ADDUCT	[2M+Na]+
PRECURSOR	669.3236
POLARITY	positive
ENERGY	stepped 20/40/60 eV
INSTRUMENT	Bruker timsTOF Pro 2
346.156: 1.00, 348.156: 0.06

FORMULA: C16H25N3O2S
RDBE: 6
